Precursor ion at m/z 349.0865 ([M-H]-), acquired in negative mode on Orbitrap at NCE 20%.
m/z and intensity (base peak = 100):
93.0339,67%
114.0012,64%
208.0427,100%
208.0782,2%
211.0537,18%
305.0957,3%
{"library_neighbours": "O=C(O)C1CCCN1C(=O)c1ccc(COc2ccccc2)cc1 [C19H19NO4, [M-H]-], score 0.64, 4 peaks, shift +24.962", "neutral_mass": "350.0936", "formula": "C16H18N2O5S", "precursor_ion": "C16H17N2O5S-", "class": "Organic acids and derivatives / Carboxylic acids and derivatives", "np_class": "Amino acids and Peptides > β-lactams > Penicillins", "name": "penicillin v", "smiles": "c1ccc(OCC(=O)NC2C(=O)N3C2SC(C)(C)C3C(=O)O)cc1"}
